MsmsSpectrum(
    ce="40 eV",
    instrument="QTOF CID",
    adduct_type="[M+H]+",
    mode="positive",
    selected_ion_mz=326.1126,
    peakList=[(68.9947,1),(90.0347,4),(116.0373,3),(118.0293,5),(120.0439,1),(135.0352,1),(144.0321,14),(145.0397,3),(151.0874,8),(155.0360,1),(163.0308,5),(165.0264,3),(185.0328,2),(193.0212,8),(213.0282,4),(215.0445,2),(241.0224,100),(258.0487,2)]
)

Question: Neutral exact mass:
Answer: 325.1038
Question: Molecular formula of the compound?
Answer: C15H14F3N3O2
Question: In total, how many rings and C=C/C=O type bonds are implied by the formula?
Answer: 9
Question: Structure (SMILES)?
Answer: CC1(CNC(=O)c2cccc(-c3noc(C(F)(F)F)n3)c2)CC1
